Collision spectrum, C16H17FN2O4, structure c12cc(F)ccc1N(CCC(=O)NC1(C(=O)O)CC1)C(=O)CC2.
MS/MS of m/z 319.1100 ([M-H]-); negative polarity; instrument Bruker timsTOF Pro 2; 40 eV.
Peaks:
81.022 <64> (C4H3NO-),
81.034 <21> (C5H5O-),
83.050 <38> (C5H7O-),
110.061 <34> (C6H8NO-),
134.040 <34> (C8H5FN-),
136.057 <33> (C8H7FN-),
142.030 <47> (C9H4NO-),
146.041 <40> (C9H5FN-),
154.051 <128> (C7H8NO3-),
162.036 <91> (C9H5FNO-),
164.052 <999> (C9H7FNO-)
CCS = 168.3
